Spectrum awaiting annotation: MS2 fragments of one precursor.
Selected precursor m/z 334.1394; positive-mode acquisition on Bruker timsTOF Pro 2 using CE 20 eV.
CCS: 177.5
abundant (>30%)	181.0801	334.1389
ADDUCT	[M+H]+
NEUTRAL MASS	333.1311
PRECURSOR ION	C17H21FN3OS+
FORMULA	C17H20FN3OS
RDBE	9
GROUPS	amide; benzene ring; pyrrolidine; thiazole; aryl fluoride
SMILES	c1(C)ccc(F)cc1C(=O)NCCc1csc(N2CCCC2)n1
NAME	5-fluoro-2-methyl-N-{2-[2-(pyrrolidin-1-yl)-1,3-thiazol-4-yl]ethyl}benzamide
